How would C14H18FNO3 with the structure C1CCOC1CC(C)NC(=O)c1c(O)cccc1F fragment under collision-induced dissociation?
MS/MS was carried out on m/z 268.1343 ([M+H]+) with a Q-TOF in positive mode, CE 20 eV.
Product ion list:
71.0502,"70" C4H7O+|95.0860,"323" C7H11+|113.0966,"42" C7H13O+|130.1233,"473" C7H16NO+|139.0195,"370" C7H4FO2+|156.0462,"1000" C7H7FNO2+|182.0620,"315" C9H9FNO2+|250.1251,"34" C14H17FNO2+|268.1351,"622" C14H19FNO3+
